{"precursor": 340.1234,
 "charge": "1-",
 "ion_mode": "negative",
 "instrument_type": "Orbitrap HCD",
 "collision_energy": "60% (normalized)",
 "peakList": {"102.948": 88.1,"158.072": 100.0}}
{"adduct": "[M-H]-", "candidate_formulas": "C17H19N5OS (-1.0 ppm), C12H22F2N3O4P (-2.7 ppm), C16H23NO5S (+2.9 ppm), C19H20ClN3O (+3.5 ppm), C9H18ClF2N9O (+4.6 ppm); 26 CHNOPSFCl formulas within 5 ppm", "formula": "C17H19N5OS"}
